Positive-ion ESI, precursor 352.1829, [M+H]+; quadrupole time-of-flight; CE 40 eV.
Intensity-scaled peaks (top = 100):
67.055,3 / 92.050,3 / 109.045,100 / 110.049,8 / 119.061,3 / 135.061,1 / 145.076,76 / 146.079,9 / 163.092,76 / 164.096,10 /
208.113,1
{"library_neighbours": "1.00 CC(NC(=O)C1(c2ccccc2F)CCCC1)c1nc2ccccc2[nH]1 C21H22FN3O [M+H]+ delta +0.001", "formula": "C21H22FN3O", "fragments": "163.092 C11H12F+; 145.076 C9H9N2+; 109.045 C7H6F+; 67.055 C5H7+", "rdbe": "12", "groups": "amide; benzene ring; imidazole; aryl fluoride", "smiles": "[nH]1c(C(C)NC(=O)C2(c3ccc(F)cc3)CCCC2)nc2ccccc12"}
